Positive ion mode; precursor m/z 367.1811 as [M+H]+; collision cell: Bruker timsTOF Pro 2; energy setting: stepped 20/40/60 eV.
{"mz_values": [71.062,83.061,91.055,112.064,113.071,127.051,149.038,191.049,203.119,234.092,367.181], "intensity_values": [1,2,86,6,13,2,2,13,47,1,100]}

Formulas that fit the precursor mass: C15H31N2O4PS (-1.1 ppm), C24H27ClO (-3.3 ppm), C17H26N4O3S (+3.4 ppm), C17H23FN4O4 (+9.5 ppm); 60 CHNOPSFCl formulas within 10 ppm. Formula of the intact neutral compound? C17H26N4O3S. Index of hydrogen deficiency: 7. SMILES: CS(=O)(=O)N1CCN(C(=O)N2CCN(Cc3ccccc3)CC2)CC1. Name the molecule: 1-(4-benzylpiperazine-1-carbonyl)-4-methanesulfonylpiperazine.
